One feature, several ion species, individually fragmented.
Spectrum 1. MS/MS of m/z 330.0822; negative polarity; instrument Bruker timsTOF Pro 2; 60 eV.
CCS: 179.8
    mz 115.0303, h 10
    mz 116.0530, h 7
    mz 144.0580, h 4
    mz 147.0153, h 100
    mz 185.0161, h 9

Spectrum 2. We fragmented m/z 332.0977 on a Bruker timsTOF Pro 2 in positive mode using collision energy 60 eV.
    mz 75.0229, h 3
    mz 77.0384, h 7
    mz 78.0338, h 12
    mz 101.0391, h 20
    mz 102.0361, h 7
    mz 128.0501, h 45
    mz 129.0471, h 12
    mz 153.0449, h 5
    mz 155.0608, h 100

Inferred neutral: 331.0895 from 330.0822 as [M-H]-, 331.0904 from 332.0977 as [M+H]+
{"formula": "C18H13N5S", "fragments": "from the [M-H]- precursor, 144.0580 C8H6N3-", "smiles": "N#Cc1c(CSc2nnc(-c3ccccc3)[nH]2)cn2ccccc12"}
